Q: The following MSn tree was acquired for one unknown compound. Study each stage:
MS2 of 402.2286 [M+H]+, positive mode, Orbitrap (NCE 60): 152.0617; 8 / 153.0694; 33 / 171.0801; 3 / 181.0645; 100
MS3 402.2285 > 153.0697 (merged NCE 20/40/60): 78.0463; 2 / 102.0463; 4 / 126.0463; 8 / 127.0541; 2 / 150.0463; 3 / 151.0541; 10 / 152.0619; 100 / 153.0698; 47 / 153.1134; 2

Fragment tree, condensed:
C24H28N5O+ -(C12H19N5O)-> C12H9+
Based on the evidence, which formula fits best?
C24H27N5O
Best-matching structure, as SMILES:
CCNc1cc(C)nc(N2CCN(C(=O)c3ccc(-c4ccccc4)cc3)CC2)n1
